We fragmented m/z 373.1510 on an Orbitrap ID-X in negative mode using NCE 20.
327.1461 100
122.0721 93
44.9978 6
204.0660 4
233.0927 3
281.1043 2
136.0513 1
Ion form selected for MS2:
[M+HCOO]-
Which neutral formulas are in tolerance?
C17H28O2S2 (-0.8 ppm), C17H20N4O3 (-2.3 ppm), C14H26F2O4S (+2.5 ppm), C16H28Cl2F2 (-2.5 ppm); 23 CHNOPSFCl formulas within 5 ppm
Molecular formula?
C17H20N4O3
Enter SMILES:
CCOC(=O)Cc1ccc(NC(=O)N2CCc3nc[nH]c3C2)cc1
What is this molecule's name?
ETHYL 2-[4-({1H,4H,5H,6H,7H-IMIDAZO[4,5-C]PYRIDINE-5-CARBONYL}AMINO)PHENYL]ACETATE
